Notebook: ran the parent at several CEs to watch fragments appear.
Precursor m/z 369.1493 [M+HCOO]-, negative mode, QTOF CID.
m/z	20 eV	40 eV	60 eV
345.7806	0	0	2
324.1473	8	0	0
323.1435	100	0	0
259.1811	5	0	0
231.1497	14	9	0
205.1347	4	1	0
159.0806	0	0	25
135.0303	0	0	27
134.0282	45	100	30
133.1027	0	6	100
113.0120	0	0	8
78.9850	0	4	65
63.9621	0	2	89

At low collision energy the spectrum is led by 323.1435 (C16H23N2O3S-); at high energy, 133.1027 (C10H13-) takes over.
1. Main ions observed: 323.1435 C16H23N2O3S-; 231.1497 C14H19N2O-; 159.0806 C11H11O-; 134.0282 C4H8NO2S-; 133.1027 C10H13-; 78.9850 CH3O2S-; 63.9621 O2S-
2. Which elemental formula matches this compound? C16H24N2O3S
3. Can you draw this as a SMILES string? Cc1cc(C)c(CCNC(=O)N2CCS(=O)(=O)CC2)c(C)c1
